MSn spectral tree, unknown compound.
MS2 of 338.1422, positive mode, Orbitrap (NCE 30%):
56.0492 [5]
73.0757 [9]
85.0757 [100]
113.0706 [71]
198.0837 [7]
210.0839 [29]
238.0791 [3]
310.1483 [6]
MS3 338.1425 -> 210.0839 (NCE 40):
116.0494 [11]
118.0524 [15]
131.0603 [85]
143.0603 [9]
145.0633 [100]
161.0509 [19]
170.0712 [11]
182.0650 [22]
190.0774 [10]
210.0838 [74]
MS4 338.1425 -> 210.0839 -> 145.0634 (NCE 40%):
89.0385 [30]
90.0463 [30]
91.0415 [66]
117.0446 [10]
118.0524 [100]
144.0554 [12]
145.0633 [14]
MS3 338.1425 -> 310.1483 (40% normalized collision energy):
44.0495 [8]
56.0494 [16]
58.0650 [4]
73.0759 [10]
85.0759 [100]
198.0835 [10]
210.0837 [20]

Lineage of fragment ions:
C15H18F2N5O2+ -(C5H8N2O2)-> C10H10F2N3+ -(C2H3F2)-> C8H7N3+
C15H18F2N5O2+ -(CO)-> C14H18F2N5O+
- So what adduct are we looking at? [M+H]+
- Molecular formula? C15H17F2N5O2
- Record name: N-[1-(2,2-difluoroethyl)-1H-indazol-3-yl]-2-(3-oxopiperazin-1-yl)acetamide
- Report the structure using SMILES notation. O=C1CN(CC(=O)Nc2nn(CC(F)F)c3ccccc23)CCN1
